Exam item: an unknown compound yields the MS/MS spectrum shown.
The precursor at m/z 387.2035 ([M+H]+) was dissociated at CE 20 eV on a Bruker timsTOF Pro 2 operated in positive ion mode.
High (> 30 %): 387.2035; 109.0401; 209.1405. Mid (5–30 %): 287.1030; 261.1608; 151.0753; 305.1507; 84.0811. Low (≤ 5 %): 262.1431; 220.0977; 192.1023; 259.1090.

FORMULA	C20H26N4O4
GROUPS	amide, methoxy, benzene ring, piperidine, pyrazole
SMILES	COc1ccc(CC(=O)N2CCC(NC(=O)c3cnn(C)c3)CC2)cc1OC
